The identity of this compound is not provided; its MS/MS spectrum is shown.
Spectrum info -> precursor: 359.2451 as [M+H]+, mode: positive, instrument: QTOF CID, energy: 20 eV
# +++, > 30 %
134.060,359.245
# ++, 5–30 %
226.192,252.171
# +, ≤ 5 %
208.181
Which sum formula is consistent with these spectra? C20H30N4O2. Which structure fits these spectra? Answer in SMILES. CNc1ccccc1C(=O)N1CCC(CC(=O)N2CCN(C)CC2)CC1.
